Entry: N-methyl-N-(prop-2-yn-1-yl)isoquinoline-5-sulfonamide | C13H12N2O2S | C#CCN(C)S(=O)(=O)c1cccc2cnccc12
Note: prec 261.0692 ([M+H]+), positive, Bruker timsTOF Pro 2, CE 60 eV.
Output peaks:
S, > 30 %: 129.058, 102.047. M, 5–30 %: 128.050, 118.065, 117.058, 103.042, 78.047, 77.039. W, ≤ 5 %: 157.077, 146.061, 91.055, 76.031.
